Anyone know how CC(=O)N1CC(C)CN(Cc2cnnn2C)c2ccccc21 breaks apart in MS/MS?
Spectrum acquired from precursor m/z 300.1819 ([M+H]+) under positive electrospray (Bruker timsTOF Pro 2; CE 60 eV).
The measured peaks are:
high, above 30% of base peak at m/z 119.0609 [C7H7N2+]	131.0608 [C8H7N2+]	133.0765 [C8H9N2+]	146.0844 [C9H10N2+]	173.1074 [C11H13N2+].
mid, 5-30% at m/z 92.0503 [C6H6N+]	117.0581 [C8H7N+]	130.0655 [C9H8N+]	144.0814 [C10H10N+]	145.0767 [C9H9N2+]	147.0917 [C9H11N2+]	159.0922 [C10H11N2+]	186.1032 [C11H12N3+].
